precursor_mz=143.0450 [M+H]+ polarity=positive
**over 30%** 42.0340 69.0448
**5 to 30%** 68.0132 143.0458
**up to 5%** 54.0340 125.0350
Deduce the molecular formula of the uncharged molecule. C5H6N2O3
Q: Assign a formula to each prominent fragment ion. 69.0448 C3H5N2+; 68.0132 C3H2NO+
rdbe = 4
SMILES: Cn1cc(C(=O)O)[nH]c1=O
MS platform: Orbitrap ID-X
Collision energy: NCE 60%
